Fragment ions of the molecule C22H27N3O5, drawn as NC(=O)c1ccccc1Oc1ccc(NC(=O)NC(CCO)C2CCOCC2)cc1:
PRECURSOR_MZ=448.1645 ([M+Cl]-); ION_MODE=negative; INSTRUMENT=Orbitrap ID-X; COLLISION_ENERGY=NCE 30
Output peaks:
Medium [5–30 %]:
41.9981	140.0710	412.1873
Strong [> 30 %]:
139.0758	184.0972	227.0819
